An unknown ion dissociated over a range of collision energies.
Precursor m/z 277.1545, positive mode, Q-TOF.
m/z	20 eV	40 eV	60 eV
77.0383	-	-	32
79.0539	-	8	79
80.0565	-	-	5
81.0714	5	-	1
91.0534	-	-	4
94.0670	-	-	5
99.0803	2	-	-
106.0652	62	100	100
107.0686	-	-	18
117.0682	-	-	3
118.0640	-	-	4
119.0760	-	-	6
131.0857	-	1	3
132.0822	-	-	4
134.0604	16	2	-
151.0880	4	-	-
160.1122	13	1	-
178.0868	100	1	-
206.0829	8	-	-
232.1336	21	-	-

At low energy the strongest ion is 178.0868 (C10H12NO2+), but at high energy 106.0652 (C7H8N+) outgrows it.
adduct	[M+H]+
formula	C15H20N2O3
smiles	CC(OCC1CC1)C(=O)NC(C(N)=O)c1ccccc1
